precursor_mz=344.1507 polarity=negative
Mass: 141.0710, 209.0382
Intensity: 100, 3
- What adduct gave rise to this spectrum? [M+HCOO]-
- Formulas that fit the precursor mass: C18H21NO3 (+1.2 ppm), C12H22N5O2P (+4.6 ppm), C8H22FN7O2S (-4.9 ppm); 25 CHNOPSFCl formulas within 10 ppm
- Which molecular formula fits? C18H21NO3
- Write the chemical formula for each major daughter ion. 141.0710 C11H9-
- Tentative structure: O=C(Cc1cccc2ccccc12)NCC1(O)CCOCC1
- Instrument: Bruker timsTOF Pro 2
- CE: 40 eV
- Collision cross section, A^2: 182.9
